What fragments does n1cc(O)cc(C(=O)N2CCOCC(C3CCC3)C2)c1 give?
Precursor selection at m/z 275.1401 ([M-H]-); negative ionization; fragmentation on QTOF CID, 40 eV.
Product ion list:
- weak (up to 5%): 133.041 [C7H5N2O-], 136.040 [C7H6NO2-], 147.020 [C7H3N2O2-], 148.027 [C7H4N2O2-], 149.036 [C7H5N2O2-], 161.035 [C8H5N2O2-]
- medium (5 to 30%): 93.022 [C5H3NO-], 94.030 [C5H4NO-], 138.020, 275.141 [C15H19N2O3-]
- strong (over 30%): 163.051 [C8H7N2O2-], 247.109 [C13H15N2O3-]
CCS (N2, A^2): 168.4
